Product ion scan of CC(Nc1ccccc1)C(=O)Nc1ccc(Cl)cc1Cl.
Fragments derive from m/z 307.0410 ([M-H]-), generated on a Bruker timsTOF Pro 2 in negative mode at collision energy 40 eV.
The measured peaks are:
123.9964:15 159.9728:100
CCS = 170.5
